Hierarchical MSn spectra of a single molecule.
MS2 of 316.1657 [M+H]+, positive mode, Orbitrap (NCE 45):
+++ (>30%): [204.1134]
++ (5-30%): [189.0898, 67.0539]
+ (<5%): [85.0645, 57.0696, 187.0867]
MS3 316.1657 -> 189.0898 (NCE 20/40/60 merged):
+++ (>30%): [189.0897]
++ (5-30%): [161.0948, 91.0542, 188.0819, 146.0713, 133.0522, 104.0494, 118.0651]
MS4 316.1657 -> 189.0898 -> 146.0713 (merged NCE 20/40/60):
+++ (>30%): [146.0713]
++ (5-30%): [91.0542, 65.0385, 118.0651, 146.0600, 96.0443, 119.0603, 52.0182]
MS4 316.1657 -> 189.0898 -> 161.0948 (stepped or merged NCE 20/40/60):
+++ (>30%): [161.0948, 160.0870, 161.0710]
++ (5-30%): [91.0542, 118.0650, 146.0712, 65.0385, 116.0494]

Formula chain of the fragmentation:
C17H22N3O3+ -(C7H11O2)-> C10H11N3O+ -(C2H3O)-> C8H8N3+
C17H22N3O3+ -(C7H11O2)-> C10H11N3O+ -(CO)-> C9H11N3+
1. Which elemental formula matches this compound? C17H21N3O3
2. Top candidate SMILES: COc1cccc(-c2cc(NC(=O)C3CCOCC3)n(C)n2)c1
